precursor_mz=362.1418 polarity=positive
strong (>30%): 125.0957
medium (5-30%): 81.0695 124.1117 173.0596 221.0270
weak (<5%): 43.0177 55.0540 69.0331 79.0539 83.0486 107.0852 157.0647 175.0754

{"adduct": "[M+H]+", "neutral_mass": "361.1348", "candidate_formulas": "C11H19N7O7 (-0.2 ppm), C19H23NO4S (-0.7 ppm), C11H25ClFN5O3S (-1.5 ppm), C13H24N5O3PS (+2.1 ppm); 40 CHNOPSFCl formulas within 5 ppm", "formula": "C19H23NO4S", "fragments": "221.0270 C11H9O3S+, 125.0957 C8H13O+, 124.1117 C8H14N+", "smiles": "COc1ccc(S(=O)(=O)NC2(C)CCOC2C2CC2)c2ccccc12", "name": "N-(2-cyclopropyl-3-methyloxolan-3-yl)-4-methoxynaphthalene-1-sulfonamide", "instrument": "Orbitrap ID-X", "collision_energy": "NCE 20"}
